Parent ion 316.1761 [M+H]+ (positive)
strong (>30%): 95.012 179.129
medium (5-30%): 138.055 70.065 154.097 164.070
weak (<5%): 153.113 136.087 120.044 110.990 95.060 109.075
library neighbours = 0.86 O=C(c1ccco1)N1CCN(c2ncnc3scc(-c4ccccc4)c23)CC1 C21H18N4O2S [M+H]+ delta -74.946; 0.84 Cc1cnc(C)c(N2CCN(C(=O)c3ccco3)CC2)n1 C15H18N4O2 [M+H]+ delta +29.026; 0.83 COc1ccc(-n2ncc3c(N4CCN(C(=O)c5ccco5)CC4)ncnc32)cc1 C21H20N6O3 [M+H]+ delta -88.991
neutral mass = 315.1695
formula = C16H21N5O2
smiles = Cc1cc(N(C)C)nc(N2CCN(C(=O)c3ccco3)CC2)n1
name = 2-[4-(furan-2-carbonyl)piperazin-1-yl]-N,N,6-trimethylpyrimidin-4-amine
instrument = Orbitrap ID-X
collision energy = NCE 60
